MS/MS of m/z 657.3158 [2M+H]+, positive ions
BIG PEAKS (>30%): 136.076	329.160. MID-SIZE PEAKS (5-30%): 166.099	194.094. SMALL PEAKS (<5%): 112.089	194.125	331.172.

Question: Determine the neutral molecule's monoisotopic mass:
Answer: 328.1535
Question: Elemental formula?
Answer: C17H20N4O3
Question: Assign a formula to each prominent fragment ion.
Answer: 329.160 C17H21N4O3+; 194.094 C9H12N3O2+; 136.076 C8H10NO+
Question: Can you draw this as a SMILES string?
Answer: COc1ccc(N2CC(C(=O)Nc3c(C)n[nH]c3C)CC2=O)cc1
Question: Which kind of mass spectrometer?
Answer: Bruker timsTOF Pro 2
Question: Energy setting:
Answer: stepped 20/40/60 eV
Question: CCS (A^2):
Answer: 255.1
